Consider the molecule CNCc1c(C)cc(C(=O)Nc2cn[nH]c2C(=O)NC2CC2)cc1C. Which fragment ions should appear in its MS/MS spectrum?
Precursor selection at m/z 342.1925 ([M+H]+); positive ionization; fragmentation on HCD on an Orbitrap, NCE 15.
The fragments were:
311.150 100 C17H19N4O2+
254.092 6 C14H12N3O2+
176.107 13 C11H14NO+
149.132 6
147.080 7 C10H11O+
145.064 10 C10H9O+
